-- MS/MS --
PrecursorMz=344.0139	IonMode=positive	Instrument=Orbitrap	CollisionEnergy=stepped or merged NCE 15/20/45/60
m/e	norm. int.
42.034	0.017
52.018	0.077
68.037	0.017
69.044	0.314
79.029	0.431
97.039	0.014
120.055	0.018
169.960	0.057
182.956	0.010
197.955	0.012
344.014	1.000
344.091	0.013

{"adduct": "[M+H]+", "formula": "C14H10BrN5O", "smiles": "O=C(Nc1cccc(Br)c1)c1ccc(-n2ccnc2)nn1"}
